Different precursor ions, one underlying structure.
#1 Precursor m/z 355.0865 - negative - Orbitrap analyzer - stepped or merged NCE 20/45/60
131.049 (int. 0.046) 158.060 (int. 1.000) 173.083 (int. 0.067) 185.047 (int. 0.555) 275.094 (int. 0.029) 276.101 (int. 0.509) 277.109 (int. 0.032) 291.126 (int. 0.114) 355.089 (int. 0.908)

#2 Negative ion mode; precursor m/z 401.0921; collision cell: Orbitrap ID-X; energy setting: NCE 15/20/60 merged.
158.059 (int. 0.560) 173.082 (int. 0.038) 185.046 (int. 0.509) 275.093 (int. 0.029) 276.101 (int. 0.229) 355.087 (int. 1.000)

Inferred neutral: 356.0938 from 355.0865 as [M-H]-, 356.0939 from 401.0921 as [M+HCOO]-
{"formula": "C17H16N4O3S", "fragments": "from the [M+HCOO]- precursor, 355.087 C17H15N4O3S-", "smiles": "CS(=O)(=O)Cc1ccc(C(=O)Nc2cccc(-c3ncn[nH]3)c2)cc1"}
